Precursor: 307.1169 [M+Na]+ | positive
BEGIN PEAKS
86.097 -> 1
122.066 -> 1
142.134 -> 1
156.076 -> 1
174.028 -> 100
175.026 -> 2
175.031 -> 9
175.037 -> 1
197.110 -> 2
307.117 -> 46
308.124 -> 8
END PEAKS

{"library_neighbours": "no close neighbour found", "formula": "C15H16N4O2", "smiles": "N(C(=O)N1CCc2ccccc2C1)c1nccn(C)c1=O", "instrument": "Bruker timsTOF Pro 2", "collision_energy": "20 eV", "ccs": "178.1"}
